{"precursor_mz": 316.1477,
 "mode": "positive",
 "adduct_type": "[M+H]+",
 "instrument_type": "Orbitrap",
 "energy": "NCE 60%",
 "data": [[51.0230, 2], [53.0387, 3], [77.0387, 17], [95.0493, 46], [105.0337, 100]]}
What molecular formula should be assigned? C17H21N3OS. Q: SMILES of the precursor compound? CC(C)c1cnc(N2CCN(C(=O)c3ccccc3)CC2)s1.
